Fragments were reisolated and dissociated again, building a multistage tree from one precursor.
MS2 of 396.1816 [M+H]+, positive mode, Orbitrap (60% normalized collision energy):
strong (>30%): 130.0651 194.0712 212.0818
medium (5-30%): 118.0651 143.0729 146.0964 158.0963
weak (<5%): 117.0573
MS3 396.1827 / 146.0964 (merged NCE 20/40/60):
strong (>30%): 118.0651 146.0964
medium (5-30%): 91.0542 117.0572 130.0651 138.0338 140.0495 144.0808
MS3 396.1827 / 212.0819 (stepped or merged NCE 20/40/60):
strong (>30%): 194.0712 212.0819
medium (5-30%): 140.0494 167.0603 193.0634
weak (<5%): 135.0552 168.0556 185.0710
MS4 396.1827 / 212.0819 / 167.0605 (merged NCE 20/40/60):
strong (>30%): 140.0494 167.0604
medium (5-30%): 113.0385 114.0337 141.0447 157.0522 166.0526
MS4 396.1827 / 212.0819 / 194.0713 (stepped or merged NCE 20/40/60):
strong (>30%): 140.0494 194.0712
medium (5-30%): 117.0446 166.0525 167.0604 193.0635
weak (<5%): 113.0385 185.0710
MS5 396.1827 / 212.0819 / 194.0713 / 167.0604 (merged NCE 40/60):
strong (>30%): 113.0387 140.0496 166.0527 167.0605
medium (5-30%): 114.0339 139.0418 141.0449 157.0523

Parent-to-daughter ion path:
C24H22N5O+, minus C14H10N4O gives C10H12N+
C24H22N5O+, minus C12H12N2 gives C12H10N3O+, minus CH3NO gives C11H7N2+
C24H22N5O+, minus C12H12N2 gives C12H10N3O+, minus H2O gives C12H8N3+, minus CHN gives C11H7N2+
formula	C24H21N5O
smiles	O=C(c1cc(-c2cnc3[nH]ccc3c2)ccn1)N1CC2(CCC2)C1c1cccnc1
